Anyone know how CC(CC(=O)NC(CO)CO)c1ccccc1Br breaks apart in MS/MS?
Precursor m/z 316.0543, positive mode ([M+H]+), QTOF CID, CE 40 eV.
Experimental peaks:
- s >30%: 104.0628 [C8H8+] 182.9808 [C8H8Br+]
- m 5-30%: 168.9662 [C7H6Br+] 92.0708 [C3H10NO2+] 103.0556 [C8H7+] 74.0604 [C3H8NO+]
CCS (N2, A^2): 157.6
